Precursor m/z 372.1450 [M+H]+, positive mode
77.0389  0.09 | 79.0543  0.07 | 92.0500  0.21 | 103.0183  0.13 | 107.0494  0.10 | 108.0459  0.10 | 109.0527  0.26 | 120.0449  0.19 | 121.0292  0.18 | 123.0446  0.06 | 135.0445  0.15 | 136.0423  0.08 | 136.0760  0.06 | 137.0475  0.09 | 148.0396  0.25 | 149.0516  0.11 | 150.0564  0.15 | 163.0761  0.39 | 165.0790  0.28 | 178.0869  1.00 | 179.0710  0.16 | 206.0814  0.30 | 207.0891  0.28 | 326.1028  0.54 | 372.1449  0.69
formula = C20H21NO6
precursor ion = C20H22NO6+
fragments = 326.1028 C18H16NO5+, 207.0891 C11H13NO3+, 206.0814 C11H12NO3+, 178.0869 C10H12NO2+, 165.0790 C9H11NO2+, 163.0761 C10H11O2+, 148.0396 C8H6NO2+, 109.0527 C6H7NO+
smiles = C1COc2ccc(NC(=O)COc3ccc(C(=O)OCC)cc3)cc2OC1
instrument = Bruker timsTOF Pro 2
collision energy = stepped 20/40/60 eV
ccs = 201.3
